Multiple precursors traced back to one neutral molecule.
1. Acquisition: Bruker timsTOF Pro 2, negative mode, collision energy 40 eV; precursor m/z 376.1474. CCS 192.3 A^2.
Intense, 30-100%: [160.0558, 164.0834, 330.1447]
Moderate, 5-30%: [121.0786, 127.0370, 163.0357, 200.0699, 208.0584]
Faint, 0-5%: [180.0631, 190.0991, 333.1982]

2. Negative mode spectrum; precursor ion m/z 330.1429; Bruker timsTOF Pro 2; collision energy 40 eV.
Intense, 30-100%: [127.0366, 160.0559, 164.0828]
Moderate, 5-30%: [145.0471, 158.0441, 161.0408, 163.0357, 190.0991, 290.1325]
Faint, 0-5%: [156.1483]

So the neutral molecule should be 331.1492 from 376.1474 as [M+HCOO]-; 331.1502 from 330.1429 as [M-H]-.
1. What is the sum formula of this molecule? C18H19F2N3O
2. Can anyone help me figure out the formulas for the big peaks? from the [M+HCOO]- precursor, 330.1447 C18H18F2N3O-; 164.0834 C8H10N3O-; 163.0357 C10H5F2-; 160.0558 C10H7FN-; 127.0370 C7H5F2-
3. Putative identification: 3-cyclopropyl-N-[(1R)-5,7-difluoro-1,2,3,4-tetrahydronaphthalen-1-yl]-1-methyl-1H-pyrazole-4-carboxamide
4. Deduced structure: Cn1cc(C(=O)NC2CCCc3c(F)cc(F)cc32)c(C2CC2)n1
